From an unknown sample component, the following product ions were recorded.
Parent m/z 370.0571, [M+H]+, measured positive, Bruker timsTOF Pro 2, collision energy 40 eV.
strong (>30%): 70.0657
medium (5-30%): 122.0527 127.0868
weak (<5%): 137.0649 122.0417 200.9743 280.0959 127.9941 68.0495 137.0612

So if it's [M+H]+, the molecule itself is 370.0571 - 1.0073 = 369.0498 Da.
The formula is C15H17BrFN3O2 (+2.7 ppm, RDBE 8).
Diagnostic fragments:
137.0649 C8H8FN+, loss of C7H10BrN2O2
127.0868 C6H11N2O+, loss of C9H7BrFNO
122.0527 C8H7F+, loss of C7H11BrN3O2
70.0657 C4H8N+, loss of C11H10BrFN2O2
Structural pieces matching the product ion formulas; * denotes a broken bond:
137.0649 *NCCc1cc(*)ccc1F
127.0868 *N1CC(=O)N(C2CC2)C1
122.0527 *CCc1cc(*)ccc1F
70.0657 *CN(*)C1CC1
These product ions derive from O=C(NCCc1cc(Br)ccc1F)N1CC(=O)N(C2CC2)C1, molecular formula C15H17BrFN3O2.
